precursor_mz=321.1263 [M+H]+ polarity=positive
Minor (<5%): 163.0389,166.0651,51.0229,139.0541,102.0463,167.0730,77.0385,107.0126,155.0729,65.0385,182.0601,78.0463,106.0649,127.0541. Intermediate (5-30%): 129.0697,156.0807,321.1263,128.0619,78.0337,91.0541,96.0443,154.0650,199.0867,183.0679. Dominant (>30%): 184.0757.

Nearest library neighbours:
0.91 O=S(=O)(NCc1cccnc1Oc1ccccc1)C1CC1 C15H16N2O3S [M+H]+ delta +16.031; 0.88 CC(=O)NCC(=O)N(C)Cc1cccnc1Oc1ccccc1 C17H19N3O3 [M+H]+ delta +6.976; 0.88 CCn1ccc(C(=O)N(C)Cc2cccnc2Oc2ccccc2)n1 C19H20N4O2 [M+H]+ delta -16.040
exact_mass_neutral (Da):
320.1195
Provide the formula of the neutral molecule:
C16H20N2O3S
Molecular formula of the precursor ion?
C16H21N2O3S+
For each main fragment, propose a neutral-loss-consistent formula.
184.0757 C12H10NO+, 156.0807 C11H10N+, 154.0650 C11H8N+, 96.0443 C5H6NO+, 78.0337 C5H4N+
Marker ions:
77.0385 = phenyl
Which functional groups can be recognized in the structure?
sulfonamide; benzene ring; pyridine
Molecule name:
N-METHYL-N-[(2-PHENOXYPYRIDIN-3-YL)METHYL]PROPANE-1-SULFONAMIDE
Candidate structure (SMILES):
O=S(=O)(CCC)N(C)Cc1cccnc1Oc1ccccc1
Instrument:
Orbitrap ID-X, MSn scans merged into one pseudo-MS2
Energy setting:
merged NCE 20/30/40/60
